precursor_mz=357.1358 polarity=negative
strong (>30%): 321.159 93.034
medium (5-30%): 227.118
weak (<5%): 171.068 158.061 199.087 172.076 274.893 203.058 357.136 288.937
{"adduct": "[M+Cl]-", "formula": "C20H22N2O2", "fragments": "321.159 C20H21N2O2-, 227.118 C14H15N2O-, 158.061 C10H8NO-, 93.034 C6H5O-", "neutral_losses": "ClH (hydrogen chloride) to 321.159", "smiles": "Cc1ccc2[nH]c(CNCCCOc3ccccc3)cc(=O)c2c1", "instrument": "Orbitrap ID-X", "collision_energy": "NCE 15/20/60 merged"}
